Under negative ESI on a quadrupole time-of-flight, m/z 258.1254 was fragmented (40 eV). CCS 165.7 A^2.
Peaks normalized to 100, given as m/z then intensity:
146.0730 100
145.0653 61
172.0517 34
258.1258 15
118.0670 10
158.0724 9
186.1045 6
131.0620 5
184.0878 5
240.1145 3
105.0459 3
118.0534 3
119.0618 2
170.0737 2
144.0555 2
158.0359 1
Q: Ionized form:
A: [M-H]-
Q: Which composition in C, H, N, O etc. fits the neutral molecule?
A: C14H17N3O2
Q: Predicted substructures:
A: amide; benzene ring; pyrazole
Q: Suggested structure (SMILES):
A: Cc1cc(NC(=O)CC2CCOC2)cc2[nH]ncc12
Q: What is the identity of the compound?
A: N-(4-methyl-1H-indazol-6-yl)-2-(oxolan-3-yl)acetamide
